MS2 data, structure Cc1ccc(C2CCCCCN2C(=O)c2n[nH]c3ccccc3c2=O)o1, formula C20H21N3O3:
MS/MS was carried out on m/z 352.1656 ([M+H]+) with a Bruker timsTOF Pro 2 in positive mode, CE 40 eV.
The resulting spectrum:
145.040: 100; 173.035: 66; 95.050: 36; 121.065: 17; 117.045: 8; 91.055: 7;
93.070: 6; 163.112: 6
